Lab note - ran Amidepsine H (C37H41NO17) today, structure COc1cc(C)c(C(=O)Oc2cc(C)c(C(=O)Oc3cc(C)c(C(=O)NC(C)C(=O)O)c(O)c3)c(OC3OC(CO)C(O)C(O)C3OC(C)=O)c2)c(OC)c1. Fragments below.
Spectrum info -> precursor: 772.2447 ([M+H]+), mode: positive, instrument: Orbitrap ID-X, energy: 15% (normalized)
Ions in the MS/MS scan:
109.0285:44 127.0390:29 169.0498:31 179.0705:999 187.0603:42 205.0708:196 329.1018:63
